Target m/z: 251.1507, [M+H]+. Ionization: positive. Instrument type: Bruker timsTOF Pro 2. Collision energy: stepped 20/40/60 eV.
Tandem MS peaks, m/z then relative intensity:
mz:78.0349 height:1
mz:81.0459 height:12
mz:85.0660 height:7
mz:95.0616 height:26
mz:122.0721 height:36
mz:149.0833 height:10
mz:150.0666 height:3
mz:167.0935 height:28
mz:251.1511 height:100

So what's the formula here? C12H18N4O2
2D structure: CNc1nc(C)cc(C(=O)NC2(C)CCOC2)n1
Compound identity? 6-methyl-2-(methylamino)-N-(3-methyloxolan-3-yl)pyrimidine-4-carboxamide
